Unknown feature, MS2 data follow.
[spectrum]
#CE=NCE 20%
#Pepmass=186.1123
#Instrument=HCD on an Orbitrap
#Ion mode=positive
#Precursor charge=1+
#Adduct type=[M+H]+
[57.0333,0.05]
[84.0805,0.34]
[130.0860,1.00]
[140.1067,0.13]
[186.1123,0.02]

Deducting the [M+H]+ adduct from the precursor gives 186.1123 - 1.0073 = 185.1050 Da.
The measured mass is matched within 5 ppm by C9H15NO3 alone (-0.9 ppm, RDBE 3).
Fragment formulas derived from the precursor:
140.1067 C8H14NO+, loss of formic acid (or H2O + CO) (CH2O2)
130.0860 C6H12NO2+, loss of C3H4O
84.0805 C5H10N+, loss of C4H6O3; tetrahydropyridinium (piperidine type)
57.0333 C3H5O+, loss of C6H11NO2
Fragment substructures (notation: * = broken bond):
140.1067 *C1CCCCN1C(=O)CC
130.0860 *N1CCCCC1C(=O)O
84.0805 *C1CCCCN1*
57.0333 *C(=O)CC
In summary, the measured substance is CCC(=O)N1CCCCC1C(=O)O, of composition C9H15NO3.
